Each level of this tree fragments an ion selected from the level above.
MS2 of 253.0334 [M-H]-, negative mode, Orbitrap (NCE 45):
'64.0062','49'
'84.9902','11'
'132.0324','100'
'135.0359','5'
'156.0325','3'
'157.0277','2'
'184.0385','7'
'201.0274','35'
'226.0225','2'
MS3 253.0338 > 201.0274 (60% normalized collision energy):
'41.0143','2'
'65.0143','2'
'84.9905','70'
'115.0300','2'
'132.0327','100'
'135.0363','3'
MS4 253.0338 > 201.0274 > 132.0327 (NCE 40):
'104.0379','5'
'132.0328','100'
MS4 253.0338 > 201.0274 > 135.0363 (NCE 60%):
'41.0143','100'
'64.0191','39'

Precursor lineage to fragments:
C10H4F3N4O- -(C2N2)-> C8H4F3N2O-
Give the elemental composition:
C10H5F3N4O
Class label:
Phenylhydrazines
Give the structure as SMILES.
N#CC(C#N)=NNc1ccc(OC(F)(F)F)cc1
Putative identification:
FCCP
